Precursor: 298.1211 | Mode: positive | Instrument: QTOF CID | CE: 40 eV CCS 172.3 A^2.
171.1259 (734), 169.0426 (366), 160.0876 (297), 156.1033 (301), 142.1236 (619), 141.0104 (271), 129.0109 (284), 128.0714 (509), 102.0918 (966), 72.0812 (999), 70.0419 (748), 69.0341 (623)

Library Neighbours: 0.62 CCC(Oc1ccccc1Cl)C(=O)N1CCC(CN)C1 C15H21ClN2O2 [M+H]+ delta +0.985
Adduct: [M+H]+
Candidate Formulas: C15H20ClNO3 (+2.2 ppm), C11H18F3N3OS (+5.2 ppm), C9H18F2N5O2P (-9.4 ppm); 32 CHNOPSFCl formulas within 10 ppm
Formula: C15H20ClNO3
Fragments: 171.1259 C9H17NO2+, 102.0918 C5H12NO+, 72.0812 C4H10N+, 70.0419 C4H6O+, 69.0341 C4H5O+
Smiles: CC(C)(Oc1cccc(Cl)c1)C(=O)NCC1CCOC1
Name: 2-(3-chlorophenoxy)-2-methyl-N-[(oxolan-3-yl)methyl]propanamide
